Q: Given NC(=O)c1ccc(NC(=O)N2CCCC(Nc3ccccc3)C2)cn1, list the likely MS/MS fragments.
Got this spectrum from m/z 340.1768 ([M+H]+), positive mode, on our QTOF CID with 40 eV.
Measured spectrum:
big peaks (over 30%): m/z 147.019 [C7H3N2O2+],119.024 [C6H3N2O+],84.082 [C5H10N+]
mid-size peaks (5 to 30%): m/z 164.046 [C7H6N3O2+],137.035
small peaks (up to 5%): m/z 165.030 [C10H3N3+],91.030 [C5H3N2+]
